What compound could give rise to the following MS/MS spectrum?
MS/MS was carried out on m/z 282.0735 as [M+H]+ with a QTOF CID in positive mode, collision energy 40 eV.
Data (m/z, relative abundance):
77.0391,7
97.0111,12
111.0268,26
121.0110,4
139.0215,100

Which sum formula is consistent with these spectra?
C12H15N3OS2
Top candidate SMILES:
CCc1ccsc1C(=O)Nc1nnc(C(C)C)s1
